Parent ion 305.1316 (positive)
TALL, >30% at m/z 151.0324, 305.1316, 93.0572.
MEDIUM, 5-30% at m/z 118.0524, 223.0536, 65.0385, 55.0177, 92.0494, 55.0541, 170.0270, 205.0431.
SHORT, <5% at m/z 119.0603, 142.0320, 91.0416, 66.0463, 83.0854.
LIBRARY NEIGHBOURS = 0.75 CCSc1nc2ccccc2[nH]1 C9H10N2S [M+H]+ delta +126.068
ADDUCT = [M+H]+
CANDIDATE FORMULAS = C16H20N2O2S (-0.7 ppm), C7H22FN6O2PS (-1.1 ppm), C13H18F2N2O4 (+2.8 ppm), C11H20F4N2OS (+3.5 ppm), C13H21FN2O3S (-4.5 ppm); 23 CHNOPSFCl formulas within 5 ppm
FORMULA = C16H20N2O2S
PRECURSOR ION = C16H21N2O2S+
SMILES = O=C(O)CCSc1nc2ccccc2n1C1CCCCC1
INSTRUMENT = Orbitrap ID-X, MSn scans merged into one pseudo-MS2
COLLISION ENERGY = merged NCE 20/30/40/45/60
